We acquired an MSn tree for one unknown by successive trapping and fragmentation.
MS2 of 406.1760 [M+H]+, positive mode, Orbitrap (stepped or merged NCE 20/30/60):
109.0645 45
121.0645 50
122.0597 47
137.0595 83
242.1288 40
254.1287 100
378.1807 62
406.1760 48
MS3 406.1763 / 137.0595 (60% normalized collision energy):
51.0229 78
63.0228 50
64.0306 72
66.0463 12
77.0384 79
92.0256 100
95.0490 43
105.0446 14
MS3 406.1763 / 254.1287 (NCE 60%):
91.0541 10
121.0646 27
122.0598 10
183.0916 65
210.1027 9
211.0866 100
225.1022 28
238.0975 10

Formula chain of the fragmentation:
C23H24N3O4+, minus C15H15N3O2 gives C8H9O2+
C23H24N3O4+, minus C8H8O3 gives C15H16N3O+
Formula	C23H23N3O4
Smiles	c1cc(-n2c(C)c(C)c(C#N)c2NC(=O)COc2ccc(OC)cc2)ccc1OC
